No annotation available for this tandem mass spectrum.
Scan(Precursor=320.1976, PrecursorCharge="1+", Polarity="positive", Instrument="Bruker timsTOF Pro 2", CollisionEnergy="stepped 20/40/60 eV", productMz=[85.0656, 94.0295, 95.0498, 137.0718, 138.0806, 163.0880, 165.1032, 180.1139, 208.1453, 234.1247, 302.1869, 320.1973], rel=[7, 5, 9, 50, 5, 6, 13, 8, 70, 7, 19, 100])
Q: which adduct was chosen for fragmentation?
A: [M+H]+
Q: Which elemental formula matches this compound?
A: C17H25N3O3
Q: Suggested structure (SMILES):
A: C1CN(C(=O)C2(O)CCCC2)CCN1c1cccc(OCC)n1
